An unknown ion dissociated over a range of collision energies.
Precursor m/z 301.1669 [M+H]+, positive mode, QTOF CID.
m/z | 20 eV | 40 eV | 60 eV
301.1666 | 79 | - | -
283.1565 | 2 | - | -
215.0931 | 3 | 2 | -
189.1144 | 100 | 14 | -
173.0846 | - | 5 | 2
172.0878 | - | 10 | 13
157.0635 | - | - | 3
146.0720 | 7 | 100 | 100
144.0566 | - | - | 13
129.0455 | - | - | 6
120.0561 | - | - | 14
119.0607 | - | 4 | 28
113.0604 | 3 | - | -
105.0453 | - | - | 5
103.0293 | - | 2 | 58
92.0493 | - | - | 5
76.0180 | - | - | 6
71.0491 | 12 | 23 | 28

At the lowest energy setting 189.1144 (C10H13N4+) is the base peak; at the highest, 146.0720 (C8H8N3+) is.
1. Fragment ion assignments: 189.1144 C10H13N4+; 172.0878 C10H10N3+; 146.0720 C8H8N3+; 144.0566 C8H6N3+; 120.0561 C6H6N3+; 119.0607 C7H7N2+; 103.0293 C6H3N2+; 71.0491 C4H7O+
2. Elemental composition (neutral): C16H20N4O2
3. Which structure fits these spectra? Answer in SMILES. c1(N2CCN(C(=O)CC3CCCO3)CC2)cc(C#N)ccn1
4. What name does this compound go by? 2-{4-[2-(oxolan-2-yl)acetyl]piperazin-1-yl}pyridine-4-carbonitrile
